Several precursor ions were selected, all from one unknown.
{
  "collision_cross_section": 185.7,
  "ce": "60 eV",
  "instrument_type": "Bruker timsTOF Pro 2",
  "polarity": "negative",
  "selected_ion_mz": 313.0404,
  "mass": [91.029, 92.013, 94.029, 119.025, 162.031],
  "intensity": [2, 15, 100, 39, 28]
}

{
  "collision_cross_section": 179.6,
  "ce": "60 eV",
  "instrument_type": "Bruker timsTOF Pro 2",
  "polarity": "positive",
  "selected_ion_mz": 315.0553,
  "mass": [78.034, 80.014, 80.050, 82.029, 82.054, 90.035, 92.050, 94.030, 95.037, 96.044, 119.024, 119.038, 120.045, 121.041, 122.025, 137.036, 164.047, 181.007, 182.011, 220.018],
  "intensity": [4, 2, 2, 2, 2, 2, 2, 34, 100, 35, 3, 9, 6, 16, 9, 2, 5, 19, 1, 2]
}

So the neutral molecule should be 314.0477 from 313.0404 as [M-H]-; 314.0480 from 315.0553 as [M+H]+.
1. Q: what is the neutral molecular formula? C14H10N4O3S
2. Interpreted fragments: from the [M-H]- precursor, 119.025 C6H3N2O-; 94.029 C5H4NO-; 92.013 C5H2NO-
3. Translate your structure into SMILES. O=C(Nc1nnc(C=Cc2ccco2)s1)c1cncc(O)c1
